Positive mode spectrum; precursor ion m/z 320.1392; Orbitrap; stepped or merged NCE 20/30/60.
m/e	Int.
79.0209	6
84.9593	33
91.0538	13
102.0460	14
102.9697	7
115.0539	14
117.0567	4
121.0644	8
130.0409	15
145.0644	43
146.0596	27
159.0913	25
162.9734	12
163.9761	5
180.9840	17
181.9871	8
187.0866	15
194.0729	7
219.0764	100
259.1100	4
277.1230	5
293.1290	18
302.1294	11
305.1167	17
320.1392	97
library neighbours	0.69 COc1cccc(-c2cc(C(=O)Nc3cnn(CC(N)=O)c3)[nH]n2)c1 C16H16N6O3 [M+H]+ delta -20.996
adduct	[M+H-H2O]+
neutral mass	337.1426
candidate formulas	C19H19N3O3 (-0.5 ppm), C11H23N5O5S (+1.5 ppm), C14H20ClN7O (+2.1 ppm), C12H16FN9O2 (+4.1 ppm); 24 CHNOPSFCl formulas within 5 ppm
formula	C19H19N3O3
diagnostic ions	91.0538 = benzyl/tropylium
smiles	COc1cccc(-c2cc(C(=O)Nc3cc(CO)ccc3C)[nH]n2)c1
